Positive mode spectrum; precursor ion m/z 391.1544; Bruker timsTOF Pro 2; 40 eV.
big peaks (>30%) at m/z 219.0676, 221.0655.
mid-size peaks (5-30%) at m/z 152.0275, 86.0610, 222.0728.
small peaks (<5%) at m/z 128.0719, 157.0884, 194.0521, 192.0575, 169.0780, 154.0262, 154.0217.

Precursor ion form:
[M+H]+
So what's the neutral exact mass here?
390.1459
Calculated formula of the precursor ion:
C19H24ClN4O3+
Which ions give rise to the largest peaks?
219.0676 C12H12ClN2+; 128.0719 C6H10NO2+; 86.0610 C4H8NO+
Annotate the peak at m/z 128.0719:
C6H10NO2+
Neutral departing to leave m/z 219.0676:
C7H12N2O3
What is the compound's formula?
C19H23ClN4O3
Calc. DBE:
10
Q: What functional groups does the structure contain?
amide, alcohol, benzene ring, pyrrolidine, pyrazole, aryl chloride
Output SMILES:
CC(=O)N1CC(O)CC1C(=O)NC(C)c1cnn(-c2ccc(Cl)cc2)c1C
Putative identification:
(2S,4R)-1-acetyl-N-{1-[1-(4-chlorophenyl)-5-methyl-1H-pyrazol-4-yl]ethyl}-4-hydroxypyrrolidine-2-carboxamide
